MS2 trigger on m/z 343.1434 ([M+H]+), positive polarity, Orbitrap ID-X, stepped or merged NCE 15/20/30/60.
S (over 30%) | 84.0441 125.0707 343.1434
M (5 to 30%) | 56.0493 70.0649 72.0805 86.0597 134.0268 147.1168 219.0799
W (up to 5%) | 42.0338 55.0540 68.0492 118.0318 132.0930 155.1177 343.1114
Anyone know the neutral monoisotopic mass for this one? 342.1362. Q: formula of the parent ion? C14H23N4O4S+. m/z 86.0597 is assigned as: C4H8NO+. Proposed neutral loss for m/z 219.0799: C6H8N2O. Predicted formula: C14H22N4O4S. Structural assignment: Cc1cc(OC2CCN(S(=O)(=O)N3CCOCC3)C2)nc(C)n1.
